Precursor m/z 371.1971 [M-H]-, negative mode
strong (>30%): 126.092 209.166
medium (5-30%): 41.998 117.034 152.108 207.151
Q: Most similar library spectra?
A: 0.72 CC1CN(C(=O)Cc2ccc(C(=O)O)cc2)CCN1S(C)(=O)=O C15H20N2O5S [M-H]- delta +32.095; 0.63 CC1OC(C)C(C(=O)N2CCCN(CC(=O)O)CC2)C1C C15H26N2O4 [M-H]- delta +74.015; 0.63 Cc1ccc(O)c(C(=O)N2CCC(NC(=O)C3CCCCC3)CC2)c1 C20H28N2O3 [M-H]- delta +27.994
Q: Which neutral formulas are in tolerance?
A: C19H30F2N2OS (-0.8 ppm), C16H29ClN6O2 (+0.9 ppm), C21H28N2O4 (-1.4 ppm), C12H27F3N8S (+3.3 ppm), C15H33ClN2O6 (+4.5 ppm); 27 CHNOPSFCl formulas within 5 ppm
Q: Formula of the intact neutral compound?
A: C21H28N2O4
Q: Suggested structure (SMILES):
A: O=C(O)c1ccc(CC(=O)N2CCC(NC(=O)C3CCCCC3)CC2)cc1
Q: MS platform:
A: Orbitrap ID-X
Q: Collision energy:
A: NCE 60%
